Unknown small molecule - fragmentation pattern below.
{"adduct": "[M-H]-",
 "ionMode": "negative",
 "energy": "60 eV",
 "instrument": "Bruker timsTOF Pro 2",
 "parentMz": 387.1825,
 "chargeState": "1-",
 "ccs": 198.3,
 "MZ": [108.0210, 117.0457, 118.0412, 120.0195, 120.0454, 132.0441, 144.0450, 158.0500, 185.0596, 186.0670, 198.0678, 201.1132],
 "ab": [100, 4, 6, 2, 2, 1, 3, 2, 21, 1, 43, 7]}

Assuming [M-H]-, what neutral mass results? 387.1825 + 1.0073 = 388.1898 Da.
Considering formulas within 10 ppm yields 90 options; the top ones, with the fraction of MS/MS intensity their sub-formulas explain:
C23H24N4O2 -0.4 ppm, 100%
C18H25ClN8 +1.8 ppm, 100%
C16H24N10S -2.2 ppm, 100%
C20H25FN4O3 -3.3 ppm, 100%
Explained-intensity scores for C23H24N4O2 and C18H25ClN8 are indistinguishable; the molecular formula is C23H24N4O2 (-0.4 ppm, RDBE 14).
Observed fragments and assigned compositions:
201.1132 C11H13N4-, loss of C12H10O2
198.0678 C11H8N3O-, loss of C12H15NO
118.0412 C6H4N3-, loss of C17H19NO2
117.0457 C7H5N2-, loss of C16H18N2O2
108.0210 C4H2N3O-, loss of C19H21NO
Identified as O=C(Nc1cnn(CC2CCCCN2C(=O)c2ccccc2)c1)c1ccccc1 (molecular formula C23H24N4O2).
